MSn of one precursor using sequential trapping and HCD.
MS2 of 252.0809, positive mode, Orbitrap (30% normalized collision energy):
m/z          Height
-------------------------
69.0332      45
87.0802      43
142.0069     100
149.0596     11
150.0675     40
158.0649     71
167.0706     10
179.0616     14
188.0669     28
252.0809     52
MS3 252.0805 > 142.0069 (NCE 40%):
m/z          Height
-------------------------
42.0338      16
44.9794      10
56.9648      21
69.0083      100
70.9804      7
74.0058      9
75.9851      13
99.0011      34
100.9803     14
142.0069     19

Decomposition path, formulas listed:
C11H14N3O2S+ -(C7H10O)-> C4H4N3OS+
Adduct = [M+H-H2O]+
Formula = C11H15N3O3S
Smiles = Cc1nnc(NC(=O)C2CCCCC2C(=O)O)s1
